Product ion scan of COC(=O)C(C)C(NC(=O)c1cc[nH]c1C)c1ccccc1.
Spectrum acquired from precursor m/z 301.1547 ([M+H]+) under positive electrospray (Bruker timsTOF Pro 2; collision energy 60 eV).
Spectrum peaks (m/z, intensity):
108.045 [100] [C6H6NO+] 80.050 [14] [C5H6N+] 121.065 [9] 91.055 [6] [C7H7+] 77.039 [4] [C6H5+] 67.018 [3] [C4H3O+] 82.065 [3] [C5H8N+]
CCS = 170.0
